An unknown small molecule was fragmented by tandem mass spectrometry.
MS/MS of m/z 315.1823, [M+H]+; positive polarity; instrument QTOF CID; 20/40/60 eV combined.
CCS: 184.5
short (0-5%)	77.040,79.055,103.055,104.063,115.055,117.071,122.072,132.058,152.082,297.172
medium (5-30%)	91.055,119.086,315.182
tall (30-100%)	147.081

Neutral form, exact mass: 314.1743. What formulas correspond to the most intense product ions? 147.081 C10H11O+, 119.086 C9H11+, 117.071 C9H9+, 104.063 C8H8+, 91.055 C7H7+. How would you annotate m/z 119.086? C9H11+. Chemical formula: C17H22N4O2. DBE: 9. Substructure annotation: amide, benzene ring. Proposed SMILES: CC(C)c1ccc(C(=O)NCc2nnc(C3CCOC3)[nH]2)cc1.
